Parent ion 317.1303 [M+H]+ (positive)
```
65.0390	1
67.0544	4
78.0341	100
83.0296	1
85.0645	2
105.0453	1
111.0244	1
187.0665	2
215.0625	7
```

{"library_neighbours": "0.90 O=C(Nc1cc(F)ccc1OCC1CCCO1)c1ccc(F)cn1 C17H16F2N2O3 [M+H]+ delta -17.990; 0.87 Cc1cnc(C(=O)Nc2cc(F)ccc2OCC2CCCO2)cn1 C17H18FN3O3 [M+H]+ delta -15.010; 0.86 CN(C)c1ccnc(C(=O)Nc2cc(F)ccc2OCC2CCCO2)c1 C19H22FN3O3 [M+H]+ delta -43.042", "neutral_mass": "316.1223", "candidate_formulas": "C12H20F4N2OS (-0.7 ppm), C17H17FN2O3 (+2.2 ppm), C12H18ClFN6O (+4.9 ppm), C12H23F2O5P (-6.6 ppm), C15H17ClN6 (+8.5 ppm); 53 CHNOPSFCl formulas within 10 ppm", "formula": "C17H17FN2O3", "smiles": "O=C(Nc1cc(F)ccc1OCC1CCCO1)c1ccccn1", "instrument": "Bruker timsTOF Pro 2", "collision_energy": "60 eV", "ccs": "168.1"}
